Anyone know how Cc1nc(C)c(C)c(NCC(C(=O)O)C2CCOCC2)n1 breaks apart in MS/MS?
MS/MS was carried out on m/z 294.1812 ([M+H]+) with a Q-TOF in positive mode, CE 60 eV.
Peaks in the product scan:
W, below 5%:
92.0499 [C6H6N+], 95.0606, 97.0765, 136.0876 [C7H10N3+], 137.0950, 164.0821 [C8H10N3O+]
M, 5-30%:
68.0501 [C4H6N+], 80.0501 [C5H6N+], 82.0656 [C5H8N+], 107.0609 [C6H7N2+], 121.0764 [C7H9N2+], 122.0842 [C7H10N2+], 138.1029 [C7H12N3+], 148.0874 [C8H10N3+], 164.1187 [C9H14N3+]
S, above 30% of base peak:
109.0765 [C6H9N2+], 150.1029 [C8H12N3+]
